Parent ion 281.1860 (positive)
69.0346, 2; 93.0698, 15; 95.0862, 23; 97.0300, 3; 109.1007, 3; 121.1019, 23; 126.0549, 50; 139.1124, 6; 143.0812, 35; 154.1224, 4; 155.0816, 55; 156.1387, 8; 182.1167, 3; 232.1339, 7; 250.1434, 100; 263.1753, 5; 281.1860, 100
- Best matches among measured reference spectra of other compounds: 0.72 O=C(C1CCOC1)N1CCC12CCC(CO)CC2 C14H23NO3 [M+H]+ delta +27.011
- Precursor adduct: [M+H]+
- Formulas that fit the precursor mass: C15H24N2O3 (+0.1 ppm), C9H25N6O2P (+3.8 ppm), C15H27ClF2 (+6.4 ppm), C15H24F4 (-9.6 ppm), C11H20N8O (+9.7 ppm); 14 CHNOPSFCl formulas within 10 ppm
- What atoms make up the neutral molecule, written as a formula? C15H24N2O3
- 2D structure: CNC(=O)C1(C(=O)N2CCC3(CCOCC3)C2C)CC1
- MS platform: Bruker timsTOF Pro 2
- Energy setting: 20 eV
- Collision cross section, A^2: 166.4
